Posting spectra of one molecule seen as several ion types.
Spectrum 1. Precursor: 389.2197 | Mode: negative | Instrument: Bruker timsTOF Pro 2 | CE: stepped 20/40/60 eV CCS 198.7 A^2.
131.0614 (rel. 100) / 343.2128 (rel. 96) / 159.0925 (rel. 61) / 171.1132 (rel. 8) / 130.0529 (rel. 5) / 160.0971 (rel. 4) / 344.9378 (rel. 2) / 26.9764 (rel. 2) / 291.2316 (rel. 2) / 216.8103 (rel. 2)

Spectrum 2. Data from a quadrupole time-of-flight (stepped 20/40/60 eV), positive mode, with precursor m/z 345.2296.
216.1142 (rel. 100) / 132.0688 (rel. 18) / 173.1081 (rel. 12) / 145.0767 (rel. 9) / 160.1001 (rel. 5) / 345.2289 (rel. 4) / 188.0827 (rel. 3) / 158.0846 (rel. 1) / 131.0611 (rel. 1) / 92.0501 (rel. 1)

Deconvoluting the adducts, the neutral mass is 344.2215 from 389.2197 as [M+HCOO]-; 344.2223 from 345.2296 as [M+H]+.
1. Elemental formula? C19H28N4O2
2. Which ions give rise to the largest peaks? from the [M+H]+ precursor, 216.1142 C12H14N3O+; 173.1081 C11H13N2+; 160.1001 C10H12N2+; 145.0767 C9H9N2+; 132.0688 C8H8N2+
3. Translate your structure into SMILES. CCn1c(CCNC(=O)N2CCOC(C)(CC)C2)nc2ccccc21
